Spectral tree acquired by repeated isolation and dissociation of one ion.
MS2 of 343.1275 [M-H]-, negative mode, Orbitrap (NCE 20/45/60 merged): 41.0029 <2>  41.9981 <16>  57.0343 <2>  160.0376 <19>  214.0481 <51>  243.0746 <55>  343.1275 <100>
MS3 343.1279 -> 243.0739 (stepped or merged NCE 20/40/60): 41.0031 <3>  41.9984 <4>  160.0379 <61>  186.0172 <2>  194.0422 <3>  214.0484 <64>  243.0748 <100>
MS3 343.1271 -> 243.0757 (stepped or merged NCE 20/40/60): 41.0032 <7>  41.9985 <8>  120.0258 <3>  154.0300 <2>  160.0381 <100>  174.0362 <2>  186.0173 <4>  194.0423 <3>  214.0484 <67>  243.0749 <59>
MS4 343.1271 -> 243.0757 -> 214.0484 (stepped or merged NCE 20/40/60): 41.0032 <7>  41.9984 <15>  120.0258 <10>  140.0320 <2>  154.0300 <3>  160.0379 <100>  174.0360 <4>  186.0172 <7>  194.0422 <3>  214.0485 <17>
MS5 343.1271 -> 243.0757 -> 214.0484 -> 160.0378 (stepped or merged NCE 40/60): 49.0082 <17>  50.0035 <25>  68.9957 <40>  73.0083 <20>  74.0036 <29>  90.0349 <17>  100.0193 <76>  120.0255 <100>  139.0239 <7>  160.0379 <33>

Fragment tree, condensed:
C16H18F3N2O3- -(C5H8O2)-> C11H10F3N2O- -(CH3N)-> C10H7F3NO- -(C3H2O)-> C7H5F3N-
formula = C16H19F3N2O3
smiles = CC(C)(C)OC(=O)N1CC(C(=O)Nc2cccc(C(F)(F)F)c2)C1
